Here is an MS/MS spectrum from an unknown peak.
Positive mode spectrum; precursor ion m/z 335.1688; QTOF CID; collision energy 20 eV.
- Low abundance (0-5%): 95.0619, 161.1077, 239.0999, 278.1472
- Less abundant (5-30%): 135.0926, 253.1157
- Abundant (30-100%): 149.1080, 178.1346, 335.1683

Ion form [M+H]+; neutral M computed as 335.1688 - 1.0073 = 334.1615.
Formula: C17H20F2N4O, +3.0 ppm, RDBE 9 (one of 36 candidates at 10 ppm).
Annotated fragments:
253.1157 C13H15F2N2O+, loss of C4H6N2
239.0999 C12H13F2N2O+, loss of C5H8N2
Which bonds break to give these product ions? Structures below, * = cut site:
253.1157 *C1CCCCN1CC(=O)Nc1c(F)cccc1F
239.0999 *CCCCN(*)CC(=O)Nc1c(F)cccc1F
The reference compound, Cn1nccc1C1CCCCN1CC(=O)Nc1c(F)cccc1F, has the formula C17H20F2N4O.
